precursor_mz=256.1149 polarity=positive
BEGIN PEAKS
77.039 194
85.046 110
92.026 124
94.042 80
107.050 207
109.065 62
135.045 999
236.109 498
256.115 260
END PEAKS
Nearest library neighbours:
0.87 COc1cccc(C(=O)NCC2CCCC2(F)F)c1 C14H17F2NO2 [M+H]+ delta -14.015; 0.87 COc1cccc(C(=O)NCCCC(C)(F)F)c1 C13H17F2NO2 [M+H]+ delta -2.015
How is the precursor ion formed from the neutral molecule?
[M+H]+
Chemical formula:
C13H15F2NO2
Fragment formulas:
236.109 C13H15FNO2+; 135.045 C8H7O2+; 92.026 C6H4O+
What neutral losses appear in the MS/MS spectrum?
FH (hydrogen fluoride) to 236.109
What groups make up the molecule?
amide, methoxy, benzene ring
Resolved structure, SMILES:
COc1cccc(C(=O)NCC2CC(F)(F)C2)c1
Instrument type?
Bruker timsTOF Pro 2
CE:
stepped 20/40/60 eV
Collision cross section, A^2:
156.0
